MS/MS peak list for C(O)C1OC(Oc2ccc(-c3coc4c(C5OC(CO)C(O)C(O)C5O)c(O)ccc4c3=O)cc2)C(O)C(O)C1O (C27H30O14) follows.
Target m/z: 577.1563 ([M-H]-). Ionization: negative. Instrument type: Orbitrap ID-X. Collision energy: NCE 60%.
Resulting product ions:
TALL [> 30 %]: 294.0533	266.0582. MEDIUM [5–30 %]: 295.0610	276.0426	267.0660	265.0506. SHORT [≤ 5 %]: 457.1158	439.1046	429.1197	306.0536	277.0501	252.0430.
